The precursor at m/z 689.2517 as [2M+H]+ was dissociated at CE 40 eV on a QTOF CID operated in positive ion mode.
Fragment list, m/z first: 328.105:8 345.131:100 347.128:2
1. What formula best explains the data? C15H24N2O3S2
2. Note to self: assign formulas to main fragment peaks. 328.105 C15H22NO3S2+
3. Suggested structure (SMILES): Cc1sc(C(=O)N2CCCC(C)C2CN)cc1CS(C)(=O)=O
